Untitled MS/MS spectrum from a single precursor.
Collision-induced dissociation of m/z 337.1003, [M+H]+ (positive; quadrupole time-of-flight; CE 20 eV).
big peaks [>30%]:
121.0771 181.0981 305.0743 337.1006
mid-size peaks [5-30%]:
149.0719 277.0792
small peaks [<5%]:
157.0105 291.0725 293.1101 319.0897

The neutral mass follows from [M+H]+ as 337.1003 - 1.0073 = 336.0930 Da.
For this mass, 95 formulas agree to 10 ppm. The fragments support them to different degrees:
C11H12N8O5 -0.1 ppm, 100%
C16H14F2N2O4 +2.6 ppm, 100%
C10H16N4O9 +3.9 ppm, 100%
Fragment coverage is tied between C16H14F2N2O4 and C11H12N8O5; the assignment is C16H14F2N2O4 (+2.6 ppm, RDBE 10).
So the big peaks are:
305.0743 C15H11F2N2O3+, loss of methanol (CH4O)
277.0792 C14H11F2N2O2+, loss of C2H4O2
We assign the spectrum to methyl N-[4-(2,4-difluoro-6-hydroxybenzamido)phenyl]-N-methylcarbamate, formula C16H14F2N2O4, SMILES COC(=O)N(C)c1ccc(NC(=O)c2c(O)cc(F)cc2F)cc1.
